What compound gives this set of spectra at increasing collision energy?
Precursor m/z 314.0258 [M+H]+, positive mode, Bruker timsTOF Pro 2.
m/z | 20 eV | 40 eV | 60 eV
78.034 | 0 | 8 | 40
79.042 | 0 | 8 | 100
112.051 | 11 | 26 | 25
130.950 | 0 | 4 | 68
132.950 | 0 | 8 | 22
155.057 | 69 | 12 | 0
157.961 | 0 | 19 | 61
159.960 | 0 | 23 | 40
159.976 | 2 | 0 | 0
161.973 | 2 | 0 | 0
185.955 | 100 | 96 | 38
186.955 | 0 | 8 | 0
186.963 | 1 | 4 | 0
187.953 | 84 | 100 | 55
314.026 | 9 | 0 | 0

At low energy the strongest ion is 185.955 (C6H5BrNO+), but at high energy 79.042 (C5H5N+) outgrows it.
Give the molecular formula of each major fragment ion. 185.955 C6H5BrNO+, 157.961 C5H5BrN+, 155.057 C5H7N4O2+, 112.051 C4H6N3O+, 79.042 C5H5N+, 78.034 C5H4N+. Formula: C10H12BrN5O2. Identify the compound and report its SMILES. Cn1cc(Br)cc1C(=O)NCCc1n[nH]c(=O)[nH]1.
